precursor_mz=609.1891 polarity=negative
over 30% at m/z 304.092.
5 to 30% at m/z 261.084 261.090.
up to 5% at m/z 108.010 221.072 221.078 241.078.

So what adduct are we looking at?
[2M-H]-
What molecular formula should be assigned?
C12H14F3N3O3
Can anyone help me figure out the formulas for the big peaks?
304.092 C12H13F3N3O3-
Resolved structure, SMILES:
O=C(Cn1ccc(=O)[nH]c1=O)N1CCCC(C(F)(F)F)C1
Instrument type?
Bruker timsTOF Pro 2
CE:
stepped 20/40/60 eV
Collision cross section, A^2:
227.8
